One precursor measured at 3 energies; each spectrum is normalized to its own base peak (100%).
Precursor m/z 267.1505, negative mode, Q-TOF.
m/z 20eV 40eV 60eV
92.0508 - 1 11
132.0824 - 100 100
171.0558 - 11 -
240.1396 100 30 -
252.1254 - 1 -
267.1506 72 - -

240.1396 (C16H18NO-) dominates at low energy and 132.0824 (C9H10N-) at high energy.
Q: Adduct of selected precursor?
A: [M-H]-
Q: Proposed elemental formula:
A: C17H20N2O
Q: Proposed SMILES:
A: CC(C)(C#N)c1ccc(NC(=O)C2CC=CCC2)cc1
